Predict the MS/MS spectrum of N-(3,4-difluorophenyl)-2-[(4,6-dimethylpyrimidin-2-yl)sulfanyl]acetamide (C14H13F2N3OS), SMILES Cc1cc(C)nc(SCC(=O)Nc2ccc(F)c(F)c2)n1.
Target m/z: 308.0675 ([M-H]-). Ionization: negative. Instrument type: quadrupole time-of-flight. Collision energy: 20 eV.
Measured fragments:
234.085,100 139.034,7 [C6H7N2S-] 308.067,4 [C14H12F2N3OS-] 179.029,2 [C8H7N2OS-] 123.055,2
Ion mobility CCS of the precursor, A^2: 175.0
